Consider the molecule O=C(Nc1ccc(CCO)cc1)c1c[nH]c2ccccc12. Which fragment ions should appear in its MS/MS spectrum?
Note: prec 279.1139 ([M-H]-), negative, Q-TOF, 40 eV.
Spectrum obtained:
TALL [> 30 %] at m/z 116.051, 136.077.
MEDIUM [5–30 %] at m/z 118.066.
SHORT [≤ 5 %] at m/z 106.066, 134.061.
CCS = 172.5
